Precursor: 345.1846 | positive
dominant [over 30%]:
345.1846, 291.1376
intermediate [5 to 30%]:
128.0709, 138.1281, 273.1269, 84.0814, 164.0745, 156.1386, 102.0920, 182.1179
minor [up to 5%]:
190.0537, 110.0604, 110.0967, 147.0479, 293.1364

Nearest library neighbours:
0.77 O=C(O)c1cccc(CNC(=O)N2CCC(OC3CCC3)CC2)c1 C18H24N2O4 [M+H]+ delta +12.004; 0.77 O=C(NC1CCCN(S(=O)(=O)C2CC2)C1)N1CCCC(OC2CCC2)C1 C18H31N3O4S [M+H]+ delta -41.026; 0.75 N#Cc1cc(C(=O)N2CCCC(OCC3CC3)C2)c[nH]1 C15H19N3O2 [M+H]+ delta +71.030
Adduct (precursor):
[M+H]+
Formula:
C16H28N2O4S
Which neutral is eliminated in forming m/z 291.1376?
C4H6
Structural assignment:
S1(=O)(=O)CCCC(CNC(=O)N2CCC(OCC3CC3)CC2)C1
Which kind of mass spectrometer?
Bruker timsTOF Pro 2
Which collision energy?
20 eV
CCS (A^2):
187.4
